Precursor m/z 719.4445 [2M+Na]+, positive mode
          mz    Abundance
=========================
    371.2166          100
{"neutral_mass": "348.2274", "formula": "C17H28N6O2", "rdbe": "7", "instrument": "Bruker timsTOF Pro 2", "collision_energy": "stepped 20/40/60 eV", "ccs": "270.6"}
